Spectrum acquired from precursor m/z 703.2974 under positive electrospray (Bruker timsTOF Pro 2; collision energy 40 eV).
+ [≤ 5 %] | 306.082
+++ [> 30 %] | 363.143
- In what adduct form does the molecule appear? [2M+Na]+
- State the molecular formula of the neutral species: C18H20N4O3
